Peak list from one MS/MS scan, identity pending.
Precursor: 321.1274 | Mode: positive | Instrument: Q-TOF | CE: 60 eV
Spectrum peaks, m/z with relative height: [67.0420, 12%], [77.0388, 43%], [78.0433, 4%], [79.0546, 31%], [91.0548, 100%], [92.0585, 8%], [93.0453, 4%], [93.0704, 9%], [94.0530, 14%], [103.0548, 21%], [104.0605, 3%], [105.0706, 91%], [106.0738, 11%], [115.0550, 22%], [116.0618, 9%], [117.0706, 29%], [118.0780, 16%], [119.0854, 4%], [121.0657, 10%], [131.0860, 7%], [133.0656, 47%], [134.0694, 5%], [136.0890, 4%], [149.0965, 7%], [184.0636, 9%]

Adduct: [M+H]+
Neutral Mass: 320.1195
Precursor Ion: C16H21N2O3S+
Fragments: 118.0780 C9H10+; 117.0706 C9H9+; 91.0548 C7H7+; 79.0546 C6H7+; 77.0388 C6H5+
Diagnostic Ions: 77.0388 = phenyl
Formula: C16H20N2O3S
Rdbe: 8
Groups: methoxy, sulfonamide, benzene ring, pyridine
Smiles: c1cc(OC)c(S(=O)(=O)Nc2ccccn2)cc1C(C)(C)C
